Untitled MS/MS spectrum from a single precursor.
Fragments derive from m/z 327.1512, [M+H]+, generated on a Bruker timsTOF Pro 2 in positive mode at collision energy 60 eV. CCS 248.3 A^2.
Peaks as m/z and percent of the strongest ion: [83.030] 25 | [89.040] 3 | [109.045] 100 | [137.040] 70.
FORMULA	C19H19FN2O2
SMILES	Cc1ccc(F)c(C(=O)N2CCC(C(N)=O)(c3ccccc3)C2)c1
